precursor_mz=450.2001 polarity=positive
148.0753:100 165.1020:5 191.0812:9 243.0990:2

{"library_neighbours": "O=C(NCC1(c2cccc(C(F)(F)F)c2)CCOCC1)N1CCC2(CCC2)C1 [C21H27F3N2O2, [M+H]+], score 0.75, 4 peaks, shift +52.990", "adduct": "[M+H]+", "formula": "C23H26F3N3O3", "smiles": "O=C(NCc1cc2c([nH]c1=O)CCC2)NC(c1cccc(C(F)(F)F)c1)C1CCOCC1", "instrument": "Orbitrap ID-X", "collision_energy": "NCE 30"}
